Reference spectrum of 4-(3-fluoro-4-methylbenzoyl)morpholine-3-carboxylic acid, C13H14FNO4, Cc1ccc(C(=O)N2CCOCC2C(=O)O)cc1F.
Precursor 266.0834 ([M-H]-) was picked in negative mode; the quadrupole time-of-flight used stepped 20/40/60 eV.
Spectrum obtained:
strong (>30%): 153.036 109.045 [C7H6F-]
medium (5-30%): 89.039 [C7H5-]
weak (<5%): 266.083 [C13H13FNO4-]
